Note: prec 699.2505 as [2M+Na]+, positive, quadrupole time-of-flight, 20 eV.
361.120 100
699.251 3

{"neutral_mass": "338.1300", "formula": "C16H22N2O4S"}
